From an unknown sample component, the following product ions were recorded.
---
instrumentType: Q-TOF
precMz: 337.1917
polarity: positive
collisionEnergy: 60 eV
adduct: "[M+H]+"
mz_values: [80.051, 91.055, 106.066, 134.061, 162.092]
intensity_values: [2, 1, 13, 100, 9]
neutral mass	336.1838
precursor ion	C21H25N2O2+
formula	C21H24N2O2
smiles	c1ccccc1CC1(C(=O)NC2CCCOC2c2ccncc2)CC1
